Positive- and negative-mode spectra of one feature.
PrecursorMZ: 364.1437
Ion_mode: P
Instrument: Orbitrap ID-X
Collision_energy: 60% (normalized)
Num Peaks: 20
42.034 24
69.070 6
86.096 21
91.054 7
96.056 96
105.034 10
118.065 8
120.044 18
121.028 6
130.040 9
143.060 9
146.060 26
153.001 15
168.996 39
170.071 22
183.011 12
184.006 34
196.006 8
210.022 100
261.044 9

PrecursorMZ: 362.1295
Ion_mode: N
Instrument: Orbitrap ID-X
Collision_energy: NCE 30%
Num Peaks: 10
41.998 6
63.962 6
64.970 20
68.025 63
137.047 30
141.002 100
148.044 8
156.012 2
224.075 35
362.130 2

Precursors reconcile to 363.1364 from 364.1437 as [M+H]+; 363.1368 from 362.1295 as [M-H]-.
- Empirical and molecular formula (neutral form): C16H21N5O3S
- Annotated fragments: from the [M-H]- precursor, 224.075 C11H14NO2S-; 141.002 C6H5O2S-; 137.047 C5H5N4O-; 68.025 C2H2N3-; 64.970 HO2S-
- Canonical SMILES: O=C(NCCn1cncn1)c1ccccc1S(=O)(=O)N1CCCCC1
